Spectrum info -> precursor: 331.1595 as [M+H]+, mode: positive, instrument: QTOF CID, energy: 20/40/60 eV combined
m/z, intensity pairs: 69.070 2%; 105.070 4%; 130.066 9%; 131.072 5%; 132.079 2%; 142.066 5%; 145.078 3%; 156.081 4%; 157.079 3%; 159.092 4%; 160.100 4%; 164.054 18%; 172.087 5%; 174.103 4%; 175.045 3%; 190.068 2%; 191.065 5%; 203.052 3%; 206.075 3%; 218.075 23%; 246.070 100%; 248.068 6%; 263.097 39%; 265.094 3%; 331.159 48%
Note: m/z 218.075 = C11H12N3S+. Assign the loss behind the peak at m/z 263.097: C5H8. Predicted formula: C17H22N4OS. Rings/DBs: 9. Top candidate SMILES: Cc1ccc(C)c(-n2cnnc2SCC(=O)NC(C)C2CC2)c1.
